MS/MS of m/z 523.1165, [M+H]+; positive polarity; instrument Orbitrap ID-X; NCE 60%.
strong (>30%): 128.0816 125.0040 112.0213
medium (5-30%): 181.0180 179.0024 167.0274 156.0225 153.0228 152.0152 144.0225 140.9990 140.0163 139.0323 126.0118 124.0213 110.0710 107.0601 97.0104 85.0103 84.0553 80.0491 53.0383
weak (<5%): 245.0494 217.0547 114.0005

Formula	C19H22N8O6S2
Name	cefoselisum
Smiles	CON=C(C(=O)NC1C(=O)N2C(C(=O)O)=C(Cn3ccc(=N)n3CCO)CSC12)c1csc(N)n1
